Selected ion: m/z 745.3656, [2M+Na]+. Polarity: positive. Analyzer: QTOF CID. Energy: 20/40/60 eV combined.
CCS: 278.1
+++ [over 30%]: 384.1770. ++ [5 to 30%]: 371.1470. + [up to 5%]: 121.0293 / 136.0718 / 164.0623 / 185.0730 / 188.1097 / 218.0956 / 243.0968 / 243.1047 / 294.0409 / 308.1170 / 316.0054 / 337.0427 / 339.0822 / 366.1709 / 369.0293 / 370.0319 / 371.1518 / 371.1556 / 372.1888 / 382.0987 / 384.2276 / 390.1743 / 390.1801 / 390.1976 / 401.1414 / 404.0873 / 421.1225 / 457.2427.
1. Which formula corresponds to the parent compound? C20H27NO5
2. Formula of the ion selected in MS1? C40H54N2NaO10+
3. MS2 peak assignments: 384.1770 C20H27NNaO5+
4. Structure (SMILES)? O=C(O)CN(C(=O)c1cccc(OC2CCCCC2)c1)C1CCOCC1
